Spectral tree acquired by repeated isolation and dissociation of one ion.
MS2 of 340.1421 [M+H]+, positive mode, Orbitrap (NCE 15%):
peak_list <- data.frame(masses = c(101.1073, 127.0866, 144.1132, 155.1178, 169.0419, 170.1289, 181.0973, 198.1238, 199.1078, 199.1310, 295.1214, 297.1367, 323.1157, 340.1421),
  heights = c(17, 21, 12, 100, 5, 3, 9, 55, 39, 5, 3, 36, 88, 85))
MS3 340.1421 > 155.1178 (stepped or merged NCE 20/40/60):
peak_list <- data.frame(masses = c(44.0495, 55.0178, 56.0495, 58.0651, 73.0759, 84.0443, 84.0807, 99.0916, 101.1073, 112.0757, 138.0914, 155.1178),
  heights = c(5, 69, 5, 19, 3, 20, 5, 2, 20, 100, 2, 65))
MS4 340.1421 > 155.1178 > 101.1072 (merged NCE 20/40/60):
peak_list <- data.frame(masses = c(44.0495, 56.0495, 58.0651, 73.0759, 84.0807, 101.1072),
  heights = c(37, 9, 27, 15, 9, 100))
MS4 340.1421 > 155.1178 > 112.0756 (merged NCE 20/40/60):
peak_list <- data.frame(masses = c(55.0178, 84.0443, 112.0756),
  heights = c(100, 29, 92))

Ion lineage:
C16H23ClN3O3+ -(C8H8ClNO2)-> C8H15N2O+ -(C3H2O)-> C5H13N2+
C16H23ClN3O3+ -(C8H8ClNO2)-> C8H15N2O+ -(C2H5N)-> C6H10NO+
- Which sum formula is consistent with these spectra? C16H22ClN3O3
- Identify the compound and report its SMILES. Cc1cc(Cl)ccc1OC(C)C(=O)N1CCCN(C(N)=O)CC1
